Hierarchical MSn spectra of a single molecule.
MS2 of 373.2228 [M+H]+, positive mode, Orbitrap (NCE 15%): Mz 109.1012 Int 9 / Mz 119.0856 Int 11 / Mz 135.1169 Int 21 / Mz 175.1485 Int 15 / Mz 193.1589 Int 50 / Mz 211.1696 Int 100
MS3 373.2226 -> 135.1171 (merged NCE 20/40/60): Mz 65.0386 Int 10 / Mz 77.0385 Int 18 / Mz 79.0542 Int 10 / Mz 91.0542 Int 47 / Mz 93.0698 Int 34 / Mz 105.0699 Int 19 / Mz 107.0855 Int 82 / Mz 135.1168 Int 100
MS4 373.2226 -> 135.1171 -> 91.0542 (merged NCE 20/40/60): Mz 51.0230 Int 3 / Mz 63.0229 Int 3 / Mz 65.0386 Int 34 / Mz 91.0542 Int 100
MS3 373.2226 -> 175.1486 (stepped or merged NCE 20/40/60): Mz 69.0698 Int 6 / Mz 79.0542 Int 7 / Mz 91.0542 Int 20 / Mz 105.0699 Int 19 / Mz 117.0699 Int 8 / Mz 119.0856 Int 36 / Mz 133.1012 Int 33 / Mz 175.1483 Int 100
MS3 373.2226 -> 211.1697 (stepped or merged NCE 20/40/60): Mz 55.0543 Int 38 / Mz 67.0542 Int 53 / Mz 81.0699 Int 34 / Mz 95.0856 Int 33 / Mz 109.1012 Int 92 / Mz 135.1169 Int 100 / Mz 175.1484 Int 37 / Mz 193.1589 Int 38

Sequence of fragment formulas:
C19H33O7+ -(C9H18O7)-> C10H15+ -(C3H8)-> C7H7+
C19H33O7+ -(C6H14O7)-> C13H19+
C19H33O7+ -(C6H10O5)-> C13H23O2+
FORMULA	C19H32O7
CLASS	Fatty Acyls / Fatty acyl glycosides
SMILES	CC1=CC(=O)CC(C)(C)C1CCC(C)OC1OC(CO)C(O)C(O)C1O
NAME	3,5,5-Trimethyl-4-[3-(beta-D-glucopyranosyloxy)butyl]-2-cyclohexene-1-one
REPORTED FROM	Epimedium sagittatum, Epimedium grandiflorum
